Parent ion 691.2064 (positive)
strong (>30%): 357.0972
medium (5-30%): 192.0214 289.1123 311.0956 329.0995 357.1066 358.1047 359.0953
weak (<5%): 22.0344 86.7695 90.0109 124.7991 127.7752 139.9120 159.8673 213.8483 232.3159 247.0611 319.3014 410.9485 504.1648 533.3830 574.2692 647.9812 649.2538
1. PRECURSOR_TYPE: [2M+Na]+
2. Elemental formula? C17H19ClN2O3
3. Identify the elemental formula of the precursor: C34H38Cl2N4NaO6+
4. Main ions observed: 357.0972 C17H19ClN2NaO3+; 192.0214 C10H7ClNO+
5. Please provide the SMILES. c1(Cl)cccc(-c2nc(CN3C(C)CCCC3C(=O)O)co2)c1
6. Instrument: Bruker timsTOF Pro 2
7. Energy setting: 60 eV
8. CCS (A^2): 234.0
